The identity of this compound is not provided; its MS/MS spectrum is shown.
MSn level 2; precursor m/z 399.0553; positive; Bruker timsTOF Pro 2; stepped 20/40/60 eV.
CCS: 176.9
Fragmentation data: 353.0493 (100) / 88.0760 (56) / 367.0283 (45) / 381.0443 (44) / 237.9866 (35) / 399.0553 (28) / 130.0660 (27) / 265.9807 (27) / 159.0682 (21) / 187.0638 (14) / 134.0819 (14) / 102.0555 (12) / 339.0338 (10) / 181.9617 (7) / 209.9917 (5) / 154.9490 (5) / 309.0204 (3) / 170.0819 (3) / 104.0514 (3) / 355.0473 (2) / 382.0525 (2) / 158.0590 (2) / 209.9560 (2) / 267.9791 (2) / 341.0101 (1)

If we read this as [M+H]+, the neutral should be 399.0553 - 1.0073 = 398.0480 Da.
The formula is C16H19BrN2O5 (+0.7 ppm, RDBE 8).
Proposed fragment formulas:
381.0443 C16H18BrN2O4+, loss of water (H2O)
367.0283 C15H16BrN2O4+, loss of methanol (CH4O)
353.0493 C15H18BrN2O3+, loss of formic acid (or H2O + CO) (CH2O2)
265.9807 C11H9BrNO2+, loss of C5H11NO3
237.9866 C10H9BrNO+, loss of C6H11NO4
187.0638 C11H9NO2+, loss of C5H11BrNO3
159.0682 C10H9NO+, loss of C6H11BrNO4
130.0660 C9H8N+, loss of C7H12BrNO5
88.0760 C4H10NO+, loss of C12H10BrNO4
Parts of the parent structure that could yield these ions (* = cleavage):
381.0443 *C(=O)CN(CCOC)C(=O)C1CCN(c2ccccc2Br)C1=O
367.0283 *CCN(CC(=O)O)C(=O)C1CCN(c2ccccc2Br)C1=O
353.0493 *CN(CCOC)C(=O)C1CCN(c2ccccc2Br)C1=O
265.9807 *C(=O)C1CCN(c2ccccc2Br)C1=O
This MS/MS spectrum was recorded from COCCN(CC(=O)O)C(=O)C1CCN(c2ccccc2Br)C1=O, which has the formula C16H19BrN2O5.
